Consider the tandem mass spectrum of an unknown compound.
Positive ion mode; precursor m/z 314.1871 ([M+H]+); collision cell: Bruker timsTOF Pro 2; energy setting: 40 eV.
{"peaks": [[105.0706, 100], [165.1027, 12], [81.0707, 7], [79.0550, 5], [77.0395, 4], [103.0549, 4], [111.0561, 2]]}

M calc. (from [M+H]+): 314.1871 - 1.0073 = 313.1798 Da
Of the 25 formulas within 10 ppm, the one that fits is C18H23N3O2 (+2.5 ppm, RDBE 9).
Main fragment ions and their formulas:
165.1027 C9H13N2O+, loss of C9H11NO
105.0706 C8H9+, loss of C10H15N3O2
103.0549 C8H7+, loss of C10H17N3O2
81.0707 C6H9+, loss of C12H15N3O2
79.0550 C6H7+, loss of C12H17N3O2
77.0395 C6H5+, loss of C12H19N3O2; phenyl
Substructure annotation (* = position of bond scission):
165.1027 *C1CCC(c2nc(C)no2)CC1
81.0707 *C1CCC(*)CC1
77.0395 *c1ccccc1*
We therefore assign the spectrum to C1(NC2CCC(c3nc(C)no3)CC2)COCc2ccccc21, a compound of formula C18H23N3O2.
